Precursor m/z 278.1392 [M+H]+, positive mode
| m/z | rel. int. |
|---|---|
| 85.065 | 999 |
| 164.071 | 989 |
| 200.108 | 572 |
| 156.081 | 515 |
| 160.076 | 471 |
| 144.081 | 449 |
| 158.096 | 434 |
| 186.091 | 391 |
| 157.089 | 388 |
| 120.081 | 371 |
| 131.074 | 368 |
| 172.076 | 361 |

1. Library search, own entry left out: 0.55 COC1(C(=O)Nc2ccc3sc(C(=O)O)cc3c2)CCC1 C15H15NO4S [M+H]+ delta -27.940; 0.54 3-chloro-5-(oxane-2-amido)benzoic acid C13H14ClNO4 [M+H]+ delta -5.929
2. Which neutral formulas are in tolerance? C15H19NO4 (+1.9 ppm), C8H16F5N5 (-2.4 ppm), C8H16FN7O3 (+7.4 ppm); 15 CHNOPSFCl formulas within 10 ppm
3. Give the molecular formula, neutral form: C15H19NO4
4. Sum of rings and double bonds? 7
5. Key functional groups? carboxylic acid, amide, methoxy, benzene ring
6. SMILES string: COC1(C(=O)Nc2cc(C(=O)O)c(C)cc2C)CCC1
7. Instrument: Bruker timsTOF Pro 2
8. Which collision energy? 40 eV
9. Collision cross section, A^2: 166.7
